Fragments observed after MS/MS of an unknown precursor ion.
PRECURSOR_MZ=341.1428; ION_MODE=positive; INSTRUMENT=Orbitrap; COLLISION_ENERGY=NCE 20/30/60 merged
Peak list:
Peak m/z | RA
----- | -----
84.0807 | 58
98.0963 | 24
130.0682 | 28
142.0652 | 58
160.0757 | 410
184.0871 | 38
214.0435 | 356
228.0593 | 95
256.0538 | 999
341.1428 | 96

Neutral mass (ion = [M+H]+): 341.1428 - 1.0073 = 340.1355 Da.
Accurate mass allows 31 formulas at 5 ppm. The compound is C18H20N4OS (-0.8 ppm, 11 rings plus double bonds).
Fragments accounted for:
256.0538 C13H10N3OS+, loss of piperidine (C5H11N)
228.0593 C12H10N3S+, loss of C6H11NO
214.0435 C11H8N3S+, loss of C7H13NO
184.0871 C11H10N3+, loss of C7H11NOS
84.0807 C5H10N+, loss of C13H11N3OS; tetrahydropyridinium (piperidine type)
Parts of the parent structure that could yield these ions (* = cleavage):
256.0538 *C(=O)CSc1nnc2cc(C)c3ccccc3n12
228.0593 *CSc1nnc2cc(C)c3ccccc3n12
214.0435 *Sc1nnc2cc(C)c3ccccc3n12
184.0871 *c1nnc2cc(C)c3ccccc3n12
The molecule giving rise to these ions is Cc1cc2nnc(SCC(=O)N3CCCCC3)n2c2ccccc12 (C18H20N4OS).
